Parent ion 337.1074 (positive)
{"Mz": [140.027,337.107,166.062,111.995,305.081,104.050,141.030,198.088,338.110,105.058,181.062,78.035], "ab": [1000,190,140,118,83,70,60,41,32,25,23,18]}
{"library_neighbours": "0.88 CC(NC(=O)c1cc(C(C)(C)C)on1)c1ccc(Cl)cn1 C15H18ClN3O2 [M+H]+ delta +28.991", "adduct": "[M+H]+", "neutral_mass": "336.0989", "formula": "C15H17ClN4O3", "fragments": "305.081 C14H14ClN4O2+, 198.088 C8H12N3O3+, 140.027 C7H7ClN+, 111.995 C5H3ClN+, 104.050 C7H6N+", "smiles": "c1(=O)ccc(C(=O)NC(C)c2ccc(Cl)cn2)nn1CCOC", "instrument": "Bruker timsTOF Pro 2", "collision_energy": "20/40/60 eV combined", "ccs": "180.5"}
